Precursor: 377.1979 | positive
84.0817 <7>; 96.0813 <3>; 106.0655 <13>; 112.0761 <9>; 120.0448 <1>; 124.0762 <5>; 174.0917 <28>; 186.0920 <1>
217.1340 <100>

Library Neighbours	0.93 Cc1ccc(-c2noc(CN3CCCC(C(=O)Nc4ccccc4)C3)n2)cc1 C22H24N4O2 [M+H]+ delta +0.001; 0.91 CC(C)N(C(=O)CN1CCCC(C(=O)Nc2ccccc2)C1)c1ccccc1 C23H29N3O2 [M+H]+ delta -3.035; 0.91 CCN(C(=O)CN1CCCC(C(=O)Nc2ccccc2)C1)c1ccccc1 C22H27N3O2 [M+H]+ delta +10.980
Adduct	[M+H]+
Formula	C22H24N4O2
Precursor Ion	C22H25N4O2+
Fragments	217.1340 C13H17N2O+; 174.0917 C11H12NO+; 106.0655 C7H8N+
Smiles	Cc1ccccc1-c1noc(CN2CCCC(C(=O)Nc3ccccc3)C2)n1
Name	1-{[3-(2-methylphenyl)-1,2,4-oxadiazol-5-yl]methyl}-N-phenylpiperidine-3-carboxamide
Instrument	Bruker timsTOF Pro 2
Collision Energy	40 eV
Ccs	197.2
